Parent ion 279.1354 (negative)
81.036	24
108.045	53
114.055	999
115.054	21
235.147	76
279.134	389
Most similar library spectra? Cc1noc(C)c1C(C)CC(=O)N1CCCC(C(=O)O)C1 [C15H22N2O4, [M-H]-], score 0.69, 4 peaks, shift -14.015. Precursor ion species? [M-H]-. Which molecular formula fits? C14H20N2O4. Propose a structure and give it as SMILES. CCc1noc(CC)c1CC(=O)N1CCC(C(=O)O)C1. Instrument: Bruker timsTOF Pro 2. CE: 20 eV. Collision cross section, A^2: 178.6.
